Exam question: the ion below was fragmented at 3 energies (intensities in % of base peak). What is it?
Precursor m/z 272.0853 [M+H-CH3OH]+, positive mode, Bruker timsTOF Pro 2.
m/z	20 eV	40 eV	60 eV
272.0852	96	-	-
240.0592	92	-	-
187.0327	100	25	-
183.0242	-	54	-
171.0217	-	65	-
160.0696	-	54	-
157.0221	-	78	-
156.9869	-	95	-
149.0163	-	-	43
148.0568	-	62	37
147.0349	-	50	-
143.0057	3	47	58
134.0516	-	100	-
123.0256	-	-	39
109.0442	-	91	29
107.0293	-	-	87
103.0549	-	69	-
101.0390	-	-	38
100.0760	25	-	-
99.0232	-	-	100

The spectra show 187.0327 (C9H9ClFO+) as the strongest signal at low energy, with 99.0232 (C8H3+) taking its place at high energy.
{"fragments": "240.0592 C12H12ClFNO+, 187.0327 C9H9ClFO+, 157.0221 C8H7ClF+, 156.9869 C7H3ClFO+, 148.0568 C9H7FN+, 143.0057 C7H5ClF+, 134.0516 C9H7F+, 123.0256 C7H4FO+", "formula": "C14H19ClFNO3", "smiles": "COC(CN1CCOC(c2ccc(F)cc2Cl)C1)OC"}
